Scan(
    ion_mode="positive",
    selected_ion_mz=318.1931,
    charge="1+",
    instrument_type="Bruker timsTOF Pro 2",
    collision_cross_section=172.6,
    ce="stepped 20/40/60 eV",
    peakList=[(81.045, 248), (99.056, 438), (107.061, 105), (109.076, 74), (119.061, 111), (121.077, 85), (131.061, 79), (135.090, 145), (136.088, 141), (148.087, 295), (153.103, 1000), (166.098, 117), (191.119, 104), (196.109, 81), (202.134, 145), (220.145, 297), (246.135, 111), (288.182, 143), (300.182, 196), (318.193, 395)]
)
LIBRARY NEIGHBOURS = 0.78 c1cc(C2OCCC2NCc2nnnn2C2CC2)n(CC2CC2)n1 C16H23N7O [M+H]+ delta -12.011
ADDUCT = [M+H]+
FORMULA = C16H23N5O2
FRAGMENTS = 300.182 C16H22N5O+, 220.145 C12H18N3O+, 202.134 C12H16N3+, 153.103 C8H13N2O+, 148.087 C8H10N3+, 135.090 C8H11N2+, 99.056 C4H7N2O+, 81.045 C4H5N2+
NEUTRAL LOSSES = H2O (water) to 300.182
RDBE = 8
SMILES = CCc1nnc(CNC2CCOC2c2ccnn2CC2CC2)o1
NAME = (2S,3S)-2-[1-(cyclopropylmethyl)-1H-pyrazol-5-yl]-N-[(5-ethyl-1,3,4-oxadiazol-2-yl)methyl]oxolan-3-amine
